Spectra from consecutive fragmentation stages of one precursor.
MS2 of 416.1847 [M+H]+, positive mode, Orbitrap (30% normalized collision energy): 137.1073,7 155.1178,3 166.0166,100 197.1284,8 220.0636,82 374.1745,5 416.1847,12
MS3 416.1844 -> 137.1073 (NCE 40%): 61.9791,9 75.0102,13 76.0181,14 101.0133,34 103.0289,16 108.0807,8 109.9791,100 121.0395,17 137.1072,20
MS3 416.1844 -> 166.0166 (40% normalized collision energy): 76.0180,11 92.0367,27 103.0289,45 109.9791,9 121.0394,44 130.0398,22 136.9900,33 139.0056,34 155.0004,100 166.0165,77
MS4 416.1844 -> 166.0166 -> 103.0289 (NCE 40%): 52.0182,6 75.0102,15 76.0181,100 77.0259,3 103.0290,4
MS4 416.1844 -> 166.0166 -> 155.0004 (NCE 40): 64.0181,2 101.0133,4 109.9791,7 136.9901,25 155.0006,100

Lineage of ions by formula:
C21H27ClN5O2+ -(C13H14ClN3O2)-> C8H13N2+
C21H27ClN5O2+ -(C14H22N2O2)-> C7H5ClN3+ -(CH2ClN)-> C6H3N2+
Anyone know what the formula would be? C21H26ClN5O2. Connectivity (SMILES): CC(=O)N1CCN(CC#CCOC2CCN(c3ncc(C#N)cc3Cl)CC2)CC1.
